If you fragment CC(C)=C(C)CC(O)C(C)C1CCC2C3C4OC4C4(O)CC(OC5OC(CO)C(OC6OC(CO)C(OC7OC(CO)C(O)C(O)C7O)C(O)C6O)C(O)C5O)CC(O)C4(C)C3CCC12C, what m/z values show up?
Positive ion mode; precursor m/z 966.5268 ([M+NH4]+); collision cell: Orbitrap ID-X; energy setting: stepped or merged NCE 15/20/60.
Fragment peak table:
427.321	100	C28H43O3+
409.311	93	C28H41O2+
571.363	78	C34H51O7+
607.385	77	C34H55O9+
95.085	73	C7H11+
445.332	72	C28H45O4+
391.300	67
275.149	63
113.096	61	C7H13O+
589.375	59	C34H53O8+
85.028	58	C4H5O2+
373.290	51
155.085	46
81.070	39	C6H9+
105.070	38
83.085	37	C6H11+
343.227	35
553.353	35
173.096	34
325.217	34
